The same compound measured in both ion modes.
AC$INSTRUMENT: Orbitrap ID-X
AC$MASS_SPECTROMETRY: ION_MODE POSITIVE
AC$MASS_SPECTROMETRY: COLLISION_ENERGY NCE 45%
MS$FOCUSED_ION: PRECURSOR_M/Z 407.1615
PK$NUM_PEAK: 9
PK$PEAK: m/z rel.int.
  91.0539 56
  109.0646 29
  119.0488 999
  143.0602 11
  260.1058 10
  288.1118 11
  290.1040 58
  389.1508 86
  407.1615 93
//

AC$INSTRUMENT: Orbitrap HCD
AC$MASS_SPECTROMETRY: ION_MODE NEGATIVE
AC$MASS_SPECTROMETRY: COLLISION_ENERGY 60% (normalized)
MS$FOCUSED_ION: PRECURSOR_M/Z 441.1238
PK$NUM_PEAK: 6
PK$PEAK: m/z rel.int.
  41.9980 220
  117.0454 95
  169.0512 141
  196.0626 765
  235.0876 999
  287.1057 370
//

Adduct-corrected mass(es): 406.1542 from 407.1615 as [M+H]+; 406.1544 from 441.1238 as [M+Cl]-.
Question: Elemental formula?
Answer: C24H18N6O
Question: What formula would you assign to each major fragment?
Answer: from the [M+H]+ precursor, 389.1508 C24H17N6+, 119.0488 C8H7O+, 91.0539 C7H7+
Question: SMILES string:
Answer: Cc1ccccc1C(=O)Nc1ccc(-c2ccc3nnc(-c4ccccn4)n3n2)cc1
